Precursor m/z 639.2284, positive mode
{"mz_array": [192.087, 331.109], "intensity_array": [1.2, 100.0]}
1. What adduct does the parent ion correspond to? [2M+Na]+
2. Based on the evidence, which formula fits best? C15H20N2O3S
3. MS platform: Bruker timsTOF Pro 2
4. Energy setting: 40 eV
5. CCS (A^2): 239.8
